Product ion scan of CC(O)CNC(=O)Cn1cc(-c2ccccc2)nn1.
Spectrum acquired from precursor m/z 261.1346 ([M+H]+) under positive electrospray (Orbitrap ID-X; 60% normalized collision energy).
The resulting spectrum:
- 58.0649 [100] C3H8N+
- 91.0538 [25]
- 60.0441 [18] C2H6NO+
- 42.0337 [13] C2H4N+
- 104.0491 [13]
- 41.0384 [12] C3H5+
- 103.0538 [10]
- 70.0648 [8] C4H8N+
- 146.0710 [6] C8H8N3+
- 130.0648 [5]
- 43.0415 [5] C2H5N+
- 131.0600 [5]
- 116.0491 [4]
- 43.0177 [4] C2H3O+
- 117.0569 [4]
- 72.0440 [3] C3H6NO+
- 118.0647 [3]
- 56.0492 [3] C3H6N+
- 95.0487 [2]
- 59.0489 [2] C3H7O+
